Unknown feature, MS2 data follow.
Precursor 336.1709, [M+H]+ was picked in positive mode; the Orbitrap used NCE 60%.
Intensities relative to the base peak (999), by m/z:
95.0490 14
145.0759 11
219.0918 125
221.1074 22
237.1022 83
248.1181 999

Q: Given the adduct [M+H]+, what is the neutral mass? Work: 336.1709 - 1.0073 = 335.1636 Da.
The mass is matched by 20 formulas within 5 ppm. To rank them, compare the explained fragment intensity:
C20H21N3O2 +0.7 ppm, 100%
C11H23FN7O2P +0.4 ppm, 99%
C10H19F2N9O2 +1.9 ppm, 99%
C12H25N5O4S +2.7 ppm, 99%
With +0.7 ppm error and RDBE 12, C20H21N3O2 fits the fragments better than the alternatives.
My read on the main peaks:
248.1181 C16H14N3+, loss of C4H8O2
219.0918 C15H11N2+, loss of C5H11NO2
Verdict: isopropyl [(6-methyl-4-phenyl-2-quinazolinyl)amino]acetate, formula C20H21N3O2, SMILES Cc1ccc2nc(NCC(=O)OC(C)C)nc(-c3ccccc3)c2c1.
